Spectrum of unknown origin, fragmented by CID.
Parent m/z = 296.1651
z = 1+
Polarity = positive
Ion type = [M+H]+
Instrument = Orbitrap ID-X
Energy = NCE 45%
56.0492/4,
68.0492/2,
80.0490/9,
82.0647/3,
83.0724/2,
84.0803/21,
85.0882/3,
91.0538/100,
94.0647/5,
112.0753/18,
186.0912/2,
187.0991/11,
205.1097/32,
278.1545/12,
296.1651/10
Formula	C19H21NO2
Groups	ketone; secondary amine; benzene ring; piperidine
Smiles	c1cccc(COc2ccc(C(=O)C3CCNCC3)cc2)c1
